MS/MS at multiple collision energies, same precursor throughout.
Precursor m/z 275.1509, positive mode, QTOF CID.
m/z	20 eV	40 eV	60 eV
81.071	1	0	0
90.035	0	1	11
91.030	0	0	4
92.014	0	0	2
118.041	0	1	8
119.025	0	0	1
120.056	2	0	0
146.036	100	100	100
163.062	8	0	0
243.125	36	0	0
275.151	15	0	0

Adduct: [M+H]+
Fragments: 243.125 C13H15N4O+; 146.036 C7H4N3O+
Formula: C14H18N4O2
Smiles: n12ncccc1c(C(=O)NC1CCCCC1OC)cn2
